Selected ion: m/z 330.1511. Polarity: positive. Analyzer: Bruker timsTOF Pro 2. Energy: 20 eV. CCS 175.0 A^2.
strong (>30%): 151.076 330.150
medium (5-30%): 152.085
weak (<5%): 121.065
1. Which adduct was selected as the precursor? [M+H]+
2. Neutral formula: C19H20FNO3
3. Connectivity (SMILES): COc1ccc(CC(=O)N2CCCc3ccc(F)cc32)c(OC)c1
